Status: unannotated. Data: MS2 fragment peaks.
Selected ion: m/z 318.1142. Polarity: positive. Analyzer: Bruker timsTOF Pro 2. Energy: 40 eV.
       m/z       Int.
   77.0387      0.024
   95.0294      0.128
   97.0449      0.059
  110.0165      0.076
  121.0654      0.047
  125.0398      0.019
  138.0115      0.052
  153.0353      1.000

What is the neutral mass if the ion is [M+H]+? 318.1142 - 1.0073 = 317.1069 Da.
Taking C17H16FNO4 from the 53 candidates at 10 ppm (+1.9 ppm error, RDBE 10).
What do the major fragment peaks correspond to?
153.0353 C8H6FO2+, loss of C9H11NO2
138.0115 C7H3FO2+, loss of C10H14NO2
110.0165 C6H3FO+, loss of C11H14NO3
97.0449 C6H6F+, loss of C11H11NO4
95.0294 C6H4F+, loss of C11H13NO4
Substructure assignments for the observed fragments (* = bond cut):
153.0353 *C(=O)c1cc(F)ccc1OC
138.0115 *Oc1ccc(F)cc1C(*)=O
110.0165 *Oc1ccc(F)cc1*
97.0449 *c1ccc(F)cc1*
The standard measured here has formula C17H16FNO4 and structure COC(=O)C(NC(=O)c1cc(F)ccc1OC)c1ccccc1.
